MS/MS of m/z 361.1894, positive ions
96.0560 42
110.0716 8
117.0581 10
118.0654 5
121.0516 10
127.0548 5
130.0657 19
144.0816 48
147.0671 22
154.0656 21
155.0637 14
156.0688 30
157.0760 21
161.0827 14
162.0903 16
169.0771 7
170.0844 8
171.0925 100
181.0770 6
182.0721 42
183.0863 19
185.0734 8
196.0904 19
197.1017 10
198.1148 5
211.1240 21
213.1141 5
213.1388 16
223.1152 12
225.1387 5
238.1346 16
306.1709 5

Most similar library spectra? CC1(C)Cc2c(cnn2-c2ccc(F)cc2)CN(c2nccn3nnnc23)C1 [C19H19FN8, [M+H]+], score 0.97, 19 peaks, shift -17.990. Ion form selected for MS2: [M+H]+. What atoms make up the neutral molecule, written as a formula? C19H20N8. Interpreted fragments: 182.0721 C11H8N3+; 171.0925 C11H11N2+; 156.0688 C10H8N2+. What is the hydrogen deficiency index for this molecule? 14. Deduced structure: c12nnnn1ccnc2N1Cc2cnn(-c3ccccc3)c2CC(C)(C)C1. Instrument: Bruker timsTOF Pro 2. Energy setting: 40 eV. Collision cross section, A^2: 185.6.
